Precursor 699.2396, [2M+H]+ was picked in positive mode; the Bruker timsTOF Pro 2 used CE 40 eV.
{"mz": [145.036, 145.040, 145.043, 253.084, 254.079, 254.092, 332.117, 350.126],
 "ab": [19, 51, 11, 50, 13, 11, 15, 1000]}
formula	C18H15N5O3
fragments	350.126 C18H16N5O3+; 145.040 C8H5N2O+
smiles	Cc1nnc(COc2ccc(NC(=O)c3ccc4[nH]cnc4c3)cc2)o1
